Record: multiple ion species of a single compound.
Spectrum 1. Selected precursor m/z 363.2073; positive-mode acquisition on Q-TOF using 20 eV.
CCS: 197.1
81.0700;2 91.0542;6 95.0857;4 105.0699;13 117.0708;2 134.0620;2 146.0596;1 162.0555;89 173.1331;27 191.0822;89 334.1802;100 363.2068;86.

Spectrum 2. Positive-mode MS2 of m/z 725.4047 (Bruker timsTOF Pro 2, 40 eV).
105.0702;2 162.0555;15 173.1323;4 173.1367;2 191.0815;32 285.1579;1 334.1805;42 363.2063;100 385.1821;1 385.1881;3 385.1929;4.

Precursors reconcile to 362.2000 from 363.2073 as [M+H]+; 362.1987 from 725.4047 as [2M+H]+.
formula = C23H26N2O2
fragments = from the [M+H]+ precursor, 334.1802 C22H24NO2+, 191.0822 C10H11N2O2+, 173.1331 C13H17+, 162.0555 C9H8NO2+, 105.0699 C8H9+
smiles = CC1(c2ccccc2)CCC(NC(=O)C2CNC(=O)c3ccccc32)CC1
